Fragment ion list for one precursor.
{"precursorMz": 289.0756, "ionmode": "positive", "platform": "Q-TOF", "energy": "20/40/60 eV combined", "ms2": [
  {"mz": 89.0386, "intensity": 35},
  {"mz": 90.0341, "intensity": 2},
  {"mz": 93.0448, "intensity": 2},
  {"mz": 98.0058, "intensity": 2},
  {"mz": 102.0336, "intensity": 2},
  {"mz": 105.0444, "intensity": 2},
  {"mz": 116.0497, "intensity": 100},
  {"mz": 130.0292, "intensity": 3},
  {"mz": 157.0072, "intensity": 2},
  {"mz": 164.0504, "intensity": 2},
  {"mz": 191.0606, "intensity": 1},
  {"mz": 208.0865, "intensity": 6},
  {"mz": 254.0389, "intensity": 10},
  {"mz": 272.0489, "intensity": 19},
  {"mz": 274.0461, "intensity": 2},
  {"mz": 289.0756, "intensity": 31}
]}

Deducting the [M+H]+ adduct from the precursor gives 289.0756 - 1.0073 = 288.0683 Da.
Only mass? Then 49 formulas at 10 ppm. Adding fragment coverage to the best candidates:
C13H12N4O2S +0.8 ppm, 99%
C11H14FN2O4P +2.8 ppm, 98%
C10H13FN4O3S -3.2 ppm, 96%
C11H17N2O3PS -5.0 ppm, 99%
C12H17ClN2O2S -5.6 ppm, 93%
Rather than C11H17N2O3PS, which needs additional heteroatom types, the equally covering C13H12N4O2S is selected (+0.8 ppm, RDBE 10).
Main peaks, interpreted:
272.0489 C13H10N3O2S+, loss of ammonia (H3N)
254.0389 C13H8N3OS+, loss of H5NO
208.0865 C13H10N3+, loss of H3NO2S
116.0497 C8H6N+, loss of C5H7N3O2S
89.0386 C7H5+, loss of C6H8N4O2S
Parts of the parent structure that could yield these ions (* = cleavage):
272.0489 *S(=O)(=O)c1cccnc1NCc1ccc(C#N)cc1
208.0865 *c1cccnc1NCc1ccc(C#N)cc1
116.0497 *Cc1ccc(C#N)cc1
89.0386 *Cc1ccc(*)cc1
Compound: N#Cc1ccc(CNc2ncccc2S(N)(=O)=O)cc1; Formula: C13H12N4O2S
